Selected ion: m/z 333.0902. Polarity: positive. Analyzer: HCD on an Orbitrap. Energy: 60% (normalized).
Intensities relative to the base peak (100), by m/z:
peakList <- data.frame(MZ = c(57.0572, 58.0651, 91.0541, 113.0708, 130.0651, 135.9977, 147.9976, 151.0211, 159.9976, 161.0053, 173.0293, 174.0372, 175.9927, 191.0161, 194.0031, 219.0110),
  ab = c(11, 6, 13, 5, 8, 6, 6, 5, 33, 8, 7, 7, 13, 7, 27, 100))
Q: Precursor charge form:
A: [M+H]+
Q: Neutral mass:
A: 332.0831
Q: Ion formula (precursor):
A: C16H17N2O4S+
Q: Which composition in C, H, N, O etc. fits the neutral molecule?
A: C16H16N2O4S
Q: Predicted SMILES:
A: c1cc(C(=O)OC)c2cc(C(=O)N3CC(=O)NC(C)C3)sc2c1
